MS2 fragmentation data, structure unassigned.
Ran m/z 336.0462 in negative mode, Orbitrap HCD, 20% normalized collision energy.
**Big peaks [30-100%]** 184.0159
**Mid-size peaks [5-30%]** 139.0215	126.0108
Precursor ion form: [M-H]-
Empirical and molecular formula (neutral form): C16H16ClNO3S
Resolved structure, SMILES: CC(=O)c1ccc(CCNC(=O)COc2ccc(Cl)cc2)s1
